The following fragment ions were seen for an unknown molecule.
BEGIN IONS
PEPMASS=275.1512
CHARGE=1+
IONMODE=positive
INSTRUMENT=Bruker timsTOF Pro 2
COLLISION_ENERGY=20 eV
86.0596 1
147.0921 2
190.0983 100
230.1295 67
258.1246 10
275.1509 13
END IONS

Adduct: [M+H]+
Formula: C14H18N4O2
Rdbe: 8
Groups: amide; benzene ring
Smiles: CCC(C(N)=O)n1c(=O)ncn1-c1cc(C)ccc1C
